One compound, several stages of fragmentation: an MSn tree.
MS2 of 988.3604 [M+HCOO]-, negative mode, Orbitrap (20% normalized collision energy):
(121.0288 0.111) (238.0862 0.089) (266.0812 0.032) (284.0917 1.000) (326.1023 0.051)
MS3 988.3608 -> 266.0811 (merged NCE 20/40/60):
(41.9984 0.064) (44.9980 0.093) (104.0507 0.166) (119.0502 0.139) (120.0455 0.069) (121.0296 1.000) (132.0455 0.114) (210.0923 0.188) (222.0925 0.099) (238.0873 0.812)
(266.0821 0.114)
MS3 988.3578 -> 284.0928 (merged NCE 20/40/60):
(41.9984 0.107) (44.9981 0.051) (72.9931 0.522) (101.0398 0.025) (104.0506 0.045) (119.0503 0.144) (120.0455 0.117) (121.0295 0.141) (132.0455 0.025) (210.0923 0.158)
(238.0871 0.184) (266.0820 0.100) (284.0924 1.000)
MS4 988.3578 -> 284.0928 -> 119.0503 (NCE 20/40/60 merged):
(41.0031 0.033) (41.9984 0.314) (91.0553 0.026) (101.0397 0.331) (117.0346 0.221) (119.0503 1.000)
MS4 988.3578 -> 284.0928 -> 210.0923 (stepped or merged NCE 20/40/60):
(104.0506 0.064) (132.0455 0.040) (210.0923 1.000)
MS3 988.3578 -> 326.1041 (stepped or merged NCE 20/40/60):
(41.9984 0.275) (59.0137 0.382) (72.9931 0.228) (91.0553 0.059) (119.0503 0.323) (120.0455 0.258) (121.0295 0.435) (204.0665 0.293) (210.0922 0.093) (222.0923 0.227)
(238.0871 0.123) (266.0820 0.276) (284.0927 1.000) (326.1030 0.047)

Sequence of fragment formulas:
C51H58NO19- -(C35H46O16)-> C16H12NO3-
C51H58NO19- -(C35H44O15)-> C16H14NO4- -(C8H7NO3)-> C8H7O-
C51H58NO19- -(C35H44O15)-> C16H14NO4- -(C2H2O3)-> C14H12NO-
formula	C50H57NO17
class	Lipids and lipid-like molecules / Prenol lipids
smiles	CC(=O)OC12COC1CC(OC1OCC(O)C(O)C1O)C1(C)C(=O)C(O)C3=C(C)C(OC(=O)C(O)C(NC(=O)c4ccccc4)c4ccccc4)CC(O)(C(OC(=O)c4ccccc4)C21)C3(C)C
name	10-Deacetyl-7-xylosyl Paclitaxel
main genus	Taxus
